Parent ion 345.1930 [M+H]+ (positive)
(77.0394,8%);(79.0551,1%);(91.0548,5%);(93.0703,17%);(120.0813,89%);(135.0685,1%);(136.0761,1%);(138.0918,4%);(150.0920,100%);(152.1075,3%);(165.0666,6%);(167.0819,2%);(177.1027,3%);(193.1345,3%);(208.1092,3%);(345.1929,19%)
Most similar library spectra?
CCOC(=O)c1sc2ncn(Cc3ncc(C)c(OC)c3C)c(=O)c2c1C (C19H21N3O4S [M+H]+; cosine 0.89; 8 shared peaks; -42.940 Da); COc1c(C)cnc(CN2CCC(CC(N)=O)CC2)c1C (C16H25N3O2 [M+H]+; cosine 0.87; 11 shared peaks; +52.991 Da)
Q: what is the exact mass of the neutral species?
344.1848
Possible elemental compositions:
C18H24N4O3 (+2.6 ppm), C14H29FO8 (+3.1 ppm), C12H26F2N4O5 (-4.1 ppm), C18H24F4N2 (-5.3 ppm), C15H28N4O3S (-7.2 ppm); 42 CHNOPSFCl formulas within 10 ppm
Give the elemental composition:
C18H24N4O3
Structure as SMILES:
COc1c(C)cnc(CN2CC3COCC3(c3nnc(C)o3)C2)c1C
Instrument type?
Bruker timsTOF Pro 2
CE:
40 eV
Collision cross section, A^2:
181.4
